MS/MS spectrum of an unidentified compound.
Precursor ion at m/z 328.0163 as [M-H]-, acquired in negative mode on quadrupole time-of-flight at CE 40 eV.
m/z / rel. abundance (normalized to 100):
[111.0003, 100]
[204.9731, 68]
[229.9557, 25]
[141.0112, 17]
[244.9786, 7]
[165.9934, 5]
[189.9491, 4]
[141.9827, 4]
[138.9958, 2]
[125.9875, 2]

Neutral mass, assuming [M-H]-: 328.0163 + 1.0073 = 329.0236 Da.
Elemental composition C12H12ClN3O4S (-0.4 ppm, RDBE 8), picked from 93 formulas within 10 ppm.
Annotated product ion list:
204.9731 C7H6ClO3S-, loss of C5H5N3O
141.0112 C7H6ClO-, loss of C5H5N3O3S
111.0003 C6H4Cl-, loss of C6H7N3O4S
Fragment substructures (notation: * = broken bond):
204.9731 *S(=O)(=O)c1ccc(OC)c(Cl)c1
141.0112 *c1ccc(OC)c(Cl)c1
111.0003 *c1ccc(*)c(Cl)c1
Conclusion: 3-chloro-N-(5-cyclopropyl-1,2,4-oxadiazol-3-yl)-4-methoxybenzene-1-sulfonamide, C12H12ClN3O4S, COc1ccc(S(=O)(=O)Nc2noc(C3CC3)n2)cc1Cl.
